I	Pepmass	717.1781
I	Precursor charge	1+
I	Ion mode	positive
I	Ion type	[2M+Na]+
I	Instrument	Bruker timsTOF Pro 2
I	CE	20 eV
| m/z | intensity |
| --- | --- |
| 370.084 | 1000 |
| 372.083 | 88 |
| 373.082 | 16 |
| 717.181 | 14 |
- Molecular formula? C16H17N3O4S
